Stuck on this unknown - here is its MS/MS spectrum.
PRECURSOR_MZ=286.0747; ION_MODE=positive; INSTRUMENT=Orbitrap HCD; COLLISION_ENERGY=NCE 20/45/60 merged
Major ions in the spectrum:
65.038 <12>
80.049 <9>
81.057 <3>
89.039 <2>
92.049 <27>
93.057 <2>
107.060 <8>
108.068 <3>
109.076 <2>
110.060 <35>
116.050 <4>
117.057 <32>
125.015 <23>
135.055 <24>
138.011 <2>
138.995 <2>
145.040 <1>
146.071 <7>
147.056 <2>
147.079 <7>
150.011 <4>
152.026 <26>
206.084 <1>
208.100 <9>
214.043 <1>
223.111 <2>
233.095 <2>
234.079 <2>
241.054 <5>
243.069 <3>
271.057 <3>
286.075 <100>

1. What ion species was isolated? [M+H]+
2. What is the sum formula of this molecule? C15H12ClN3O
3. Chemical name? SIRT7 inhibitor 97491
4. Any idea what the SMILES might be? c1cc(Cl)ccc1-c1cnc(Nc2cccc(N)c2)o1
